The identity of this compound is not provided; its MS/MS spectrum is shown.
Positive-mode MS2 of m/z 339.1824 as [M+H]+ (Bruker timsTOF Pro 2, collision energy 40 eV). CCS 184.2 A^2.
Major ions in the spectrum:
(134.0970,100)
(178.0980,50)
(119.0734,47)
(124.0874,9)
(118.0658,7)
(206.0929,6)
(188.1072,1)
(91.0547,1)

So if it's [M+H]+, the molecule itself is 339.1824 - 1.0073 = 338.1751 Da.
Against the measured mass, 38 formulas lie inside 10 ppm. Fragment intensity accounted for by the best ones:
C12H22N10S +0.5 ppm, 100%
C19H22N4O2 +2.5 ppm, 100%
C14H23ClN8 +5.0 ppm, 100%
C14H20F2N8 -8.2 ppm, 100%
Coverage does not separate C19H22N4O2 from C12H22N10S; the formula is C19H22N4O2 (+2.5 ppm, RDBE 11).
Breaking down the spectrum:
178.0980 C9H12N3O+, loss of C10H11NO
134.0970 C9H12N+, loss of C10H11N3O2
124.0874 C6H10N3+, loss of C13H13NO2
119.0734 C8H9N+, loss of C11H14N3O2
118.0658 C8H8N+, loss of C11H15N3O2
Fragments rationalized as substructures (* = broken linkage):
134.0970 *CN(*)c1ccccc1CC
124.0874 *N1CCCc2n[nH]cc21
119.0734 *N(*)c1ccccc1CC
118.0658 *N(*)c1ccccc1CC
Taken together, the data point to CCc1ccccc1N1CC(C(=O)N2CCCc3n[nH]cc32)CC1=O (C19H22N4O2).
